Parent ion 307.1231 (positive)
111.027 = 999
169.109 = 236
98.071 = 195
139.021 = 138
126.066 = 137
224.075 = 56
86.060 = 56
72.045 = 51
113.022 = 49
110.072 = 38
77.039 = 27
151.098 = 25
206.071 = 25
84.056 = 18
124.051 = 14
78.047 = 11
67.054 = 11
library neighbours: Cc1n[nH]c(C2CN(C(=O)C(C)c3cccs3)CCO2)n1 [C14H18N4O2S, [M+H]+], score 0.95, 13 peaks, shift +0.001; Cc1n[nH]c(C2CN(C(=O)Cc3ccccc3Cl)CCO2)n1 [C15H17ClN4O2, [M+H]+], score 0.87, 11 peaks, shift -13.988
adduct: [M+H]+
formula: C14H18N4O2S
fragments: 169.109 C7H13N4O+; 139.021 C7H7OS+; 126.066 C5H8N3O+; 111.027 C6H7S+; 98.071 C4H8N3+
smiles: Cc1n[nH]c(C2CN(C(=O)Cc3ccc(C)s3)CCO2)n1
instrument: Bruker timsTOF Pro 2
collision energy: 40 eV
ccs: 162.6
